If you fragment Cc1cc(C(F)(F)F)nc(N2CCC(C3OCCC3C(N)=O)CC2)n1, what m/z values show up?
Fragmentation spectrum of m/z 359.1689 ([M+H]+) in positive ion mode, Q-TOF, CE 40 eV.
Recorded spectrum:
```
<152.1079, 4>;
<190.0593, 100> C7H7F3N3+;
<204.0753, 8> C8H9F3N3+;
<216.0750, 5> C9H9F3N3+;
<242.0910, 6> C11H11F3N3+;
<256.1063, 11> C12H13F3N3+;
<324.1329, 5> C16H17F3N3O+;
<342.1437, 8> C16H19F3N3O2+
```
Collision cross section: 175.2
